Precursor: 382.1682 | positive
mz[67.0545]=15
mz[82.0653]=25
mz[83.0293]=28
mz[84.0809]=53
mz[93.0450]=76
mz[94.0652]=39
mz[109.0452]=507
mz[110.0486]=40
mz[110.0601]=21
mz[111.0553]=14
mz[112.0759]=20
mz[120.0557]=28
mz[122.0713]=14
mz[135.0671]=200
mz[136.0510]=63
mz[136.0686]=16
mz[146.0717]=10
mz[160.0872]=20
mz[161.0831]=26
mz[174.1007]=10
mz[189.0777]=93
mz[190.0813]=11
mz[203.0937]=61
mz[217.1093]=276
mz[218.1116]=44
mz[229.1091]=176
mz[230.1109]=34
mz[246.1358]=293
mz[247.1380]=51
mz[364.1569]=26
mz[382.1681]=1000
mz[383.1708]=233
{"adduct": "[M+H]+", "formula": "C20H20FN5O2", "precursor_ion": "C20H21FN5O2+", "smiles": "Cc1ccnc(-c2noc(C3CCCN(C(=O)Cc4ccc(F)cc4)C3)n2)n1", "instrument": "Bruker timsTOF Pro 2", "collision_energy": "stepped 20/40/60 eV", "ccs": "174.5"}
